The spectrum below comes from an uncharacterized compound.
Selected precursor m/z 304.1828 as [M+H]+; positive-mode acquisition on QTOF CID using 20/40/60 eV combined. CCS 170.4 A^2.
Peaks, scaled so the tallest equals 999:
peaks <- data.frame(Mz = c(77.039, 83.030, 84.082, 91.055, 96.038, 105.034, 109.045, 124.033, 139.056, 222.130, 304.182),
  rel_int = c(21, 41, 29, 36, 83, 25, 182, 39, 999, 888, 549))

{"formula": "C17H22FN3O", "smiles": "COc1cccc(CN2CCCC(n3cc(C)cn3)C2)c1F"}
